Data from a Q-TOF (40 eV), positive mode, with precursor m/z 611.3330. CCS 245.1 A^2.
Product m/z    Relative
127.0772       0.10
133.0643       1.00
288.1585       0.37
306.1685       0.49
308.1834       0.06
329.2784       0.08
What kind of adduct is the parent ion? [2M+H]+
Candidate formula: C17H23NO4
Fragment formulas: 306.1685 C17H24NO4+, 288.1585 C17H22NO3+, 133.0643 C9H9O+, 127.0772 C7H11O2+
In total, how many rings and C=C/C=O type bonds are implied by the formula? 7
Putative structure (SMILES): Cc1ccc(C)c(C(=O)NCC(C(=O)O)C2CCOCC2)c1
Putative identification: 3-[(2,5-dimethylphenyl)formamido]-2-(oxan-4-yl)propanoic acid
